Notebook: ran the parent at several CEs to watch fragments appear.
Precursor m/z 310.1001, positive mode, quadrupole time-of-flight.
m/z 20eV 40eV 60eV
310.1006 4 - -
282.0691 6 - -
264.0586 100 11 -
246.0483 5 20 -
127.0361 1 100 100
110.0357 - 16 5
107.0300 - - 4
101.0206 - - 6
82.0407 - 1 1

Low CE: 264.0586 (C12H8F2N3O2+) most intense. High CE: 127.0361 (C7H5F2+) most intense.
Adduct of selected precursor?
[M+H]+
Main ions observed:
264.0586 C12H8F2N3O2+, 246.0483 C12H6F2N3O+, 127.0361 C7H5F2+
Candidate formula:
C14H13F2N3O3
Give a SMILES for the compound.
CCOC(=O)c1cc(NC(=O)Cc2ccc(F)c(F)c2)[nH]n1
